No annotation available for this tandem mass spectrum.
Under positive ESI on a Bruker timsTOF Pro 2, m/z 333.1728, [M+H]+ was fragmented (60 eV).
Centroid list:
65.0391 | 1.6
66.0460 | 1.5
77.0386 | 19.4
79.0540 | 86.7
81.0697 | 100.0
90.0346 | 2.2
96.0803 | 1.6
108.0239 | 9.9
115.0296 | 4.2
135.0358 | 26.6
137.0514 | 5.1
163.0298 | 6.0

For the [M+H]+ case the neutral comes to 333.1728 - 1.0073 = 332.1655 Da.
At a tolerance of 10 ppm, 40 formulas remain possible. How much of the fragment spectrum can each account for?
C17H21FN4O2 +2.0 ppm, 98%
C17H24N4OS -4.7 ppm, 98%
C10H18F2N10O +6.7 ppm, 98%
C12H19F3N8 -8.9 ppm, 96%
Fragment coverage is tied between C17H21FN4O2 and C17H24N4OS; the assignment is C17H21FN4O2 (+2.0 ppm, RDBE 9).
MS2 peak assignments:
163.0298 C8H4FN2O+, loss of C9H18N2O
137.0514 C7H6FN2+, loss of C10H16N2O2
135.0358 C7H4FN2+, loss of C10H18N2O2
115.0296 C7H3N2+, loss of C10H19FN2O2
108.0239 C6H3FN+, loss of C11H19N3O2
81.0697 C6H9+, loss of C11H13FN4O2
79.0540 C6H7+, loss of C11H15FN4O2
77.0386 C6H5+, loss of C11H17FN4O2; phenyl
The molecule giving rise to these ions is CN(C)C1(CNC(=O)C(=O)Nc2ccc(F)c(C#N)c2)CCCC1 (C17H21FN4O2).
